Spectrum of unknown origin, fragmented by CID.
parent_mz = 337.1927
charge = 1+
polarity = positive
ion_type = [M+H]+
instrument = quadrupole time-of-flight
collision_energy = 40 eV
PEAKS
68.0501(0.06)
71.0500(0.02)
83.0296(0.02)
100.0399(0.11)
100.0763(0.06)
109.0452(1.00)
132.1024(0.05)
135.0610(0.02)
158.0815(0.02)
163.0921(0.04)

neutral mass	336.1849
fragments	109.0452 C7H6F+, 100.0763 C5H10NO+, 100.0399 C4H6NO2+
formula	C18H25FN2O3
smiles	COC1CN(C(=O)NC(c2ccc(F)cc2)C2CCC2)CC1OC
